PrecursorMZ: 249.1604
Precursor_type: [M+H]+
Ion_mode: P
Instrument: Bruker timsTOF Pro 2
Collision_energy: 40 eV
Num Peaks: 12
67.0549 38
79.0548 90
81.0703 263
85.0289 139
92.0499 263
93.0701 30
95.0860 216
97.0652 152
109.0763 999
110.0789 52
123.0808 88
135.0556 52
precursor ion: C14H21N2O2+
formula: C14H20N2O2
smiles: O=C(CCC1CCCCO1)Nc1cc(C)ccn1
